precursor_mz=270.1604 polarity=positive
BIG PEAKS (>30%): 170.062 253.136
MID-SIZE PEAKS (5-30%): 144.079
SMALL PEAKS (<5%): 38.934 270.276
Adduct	[M+H]+
Formula	C16H19N3O
Fragments	253.136 C16H17N2O+; 170.062 C11H8NO+
Groups	amide, primary amine, benzene ring, pyridine
Smiles	c12ccc(C(=O)NCC3(CN)CC3)cc1ccc(C)n2
Instrument	Bruker timsTOF Pro 2
Collision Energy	20 eV
Ccs	242.4
